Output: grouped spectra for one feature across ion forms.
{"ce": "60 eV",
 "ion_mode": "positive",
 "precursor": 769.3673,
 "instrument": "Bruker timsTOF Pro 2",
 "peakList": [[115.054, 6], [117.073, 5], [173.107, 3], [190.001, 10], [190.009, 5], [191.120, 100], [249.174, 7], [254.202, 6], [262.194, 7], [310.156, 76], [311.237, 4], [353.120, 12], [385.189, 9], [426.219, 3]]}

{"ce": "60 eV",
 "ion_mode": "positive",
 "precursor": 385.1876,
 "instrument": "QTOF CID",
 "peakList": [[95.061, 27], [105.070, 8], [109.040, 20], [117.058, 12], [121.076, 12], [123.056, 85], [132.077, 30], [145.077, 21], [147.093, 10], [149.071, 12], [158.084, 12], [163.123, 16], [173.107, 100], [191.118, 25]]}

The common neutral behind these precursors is 384.1800 from 769.3673 as [2M+H]+; 384.1803 from 385.1876 as [M+H]+.
Q: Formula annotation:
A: C20H24N4O4
Q: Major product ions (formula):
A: from the [2M+H]+ precursor, 310.156 C18H20N3O2+; 191.120 C11H15N2O+; 173.107 C11H13N2+
Q: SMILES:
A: Cn1cc(C(=O)Nc2ccc(C(=O)NCC(=O)O)cc2)c(C2CCCCC2)n1
